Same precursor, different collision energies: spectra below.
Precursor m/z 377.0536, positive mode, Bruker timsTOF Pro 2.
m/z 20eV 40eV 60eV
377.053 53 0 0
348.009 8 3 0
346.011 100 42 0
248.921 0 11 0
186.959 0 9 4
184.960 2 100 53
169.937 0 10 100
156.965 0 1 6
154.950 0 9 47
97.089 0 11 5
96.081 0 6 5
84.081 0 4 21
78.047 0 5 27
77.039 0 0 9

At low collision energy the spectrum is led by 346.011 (C13H17BrNO3S+); at high energy, 169.937 (C6H3BrO+) takes over.
Question: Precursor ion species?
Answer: [M+H]+
Question: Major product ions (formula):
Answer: 346.011 C13H17BrNO3S+, 248.921 C7H6BrO3S+, 184.960 C7H6BrO+, 169.937 C6H3BrO+, 154.950 C6H4Br+, 97.089 C6H11N+, 84.081 C5H10N+, 78.047 C6H6+
Question: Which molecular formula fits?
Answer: C14H21BrN2O3S
Question: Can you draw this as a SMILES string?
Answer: C1CC(CNC)CCN1S(=O)(=O)c1cc(OC)ccc1Br
Question: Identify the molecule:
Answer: {[1-(2-bromo-5-methoxybenzenesulfonyl)piperidin-4-yl]methyl}(methyl)amine
